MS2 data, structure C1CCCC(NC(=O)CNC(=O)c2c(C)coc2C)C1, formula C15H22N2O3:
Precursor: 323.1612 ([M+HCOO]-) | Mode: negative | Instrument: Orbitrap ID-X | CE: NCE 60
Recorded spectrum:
dominant, above 30% of base peak: 44.998
intermediate, 5-30%: 41.998 [CNO-],95.050 [C6H7O-]
minor, below 5%: 181.099 [C9H13N2O2-]
